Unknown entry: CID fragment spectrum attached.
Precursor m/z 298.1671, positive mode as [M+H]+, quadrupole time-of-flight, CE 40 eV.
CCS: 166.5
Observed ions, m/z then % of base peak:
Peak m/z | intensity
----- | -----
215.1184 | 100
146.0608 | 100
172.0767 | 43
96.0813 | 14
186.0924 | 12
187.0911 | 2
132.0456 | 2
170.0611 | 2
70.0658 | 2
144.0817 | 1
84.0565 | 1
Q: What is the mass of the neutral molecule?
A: 297.1590
Q: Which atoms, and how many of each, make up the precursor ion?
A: C16H20N5O+
Q: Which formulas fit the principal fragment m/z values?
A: 215.1184 C13H15N2O+; 172.0767 C11H10NO+; 146.0608 C9H8NO+
Q: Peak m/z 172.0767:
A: C11H10NO+
Q: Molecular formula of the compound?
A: C16H19N5O
Q: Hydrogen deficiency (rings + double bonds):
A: 10
Q: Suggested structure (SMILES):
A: Cn1cnnc1CN1CCCC(c2nc3ccccc3o2)C1
